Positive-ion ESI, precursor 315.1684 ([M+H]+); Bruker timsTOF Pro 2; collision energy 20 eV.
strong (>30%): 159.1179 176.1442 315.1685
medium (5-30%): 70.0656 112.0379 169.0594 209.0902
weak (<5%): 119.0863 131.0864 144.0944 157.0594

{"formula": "C16H21F3N2O", "groups": "amide; secondary amine; benzene ring; pyrrolidine; trifluoromethyl", "smiles": "Cc1ccc(C)c(C2CCCN2C(=O)CNCC(F)(F)F)c1"}
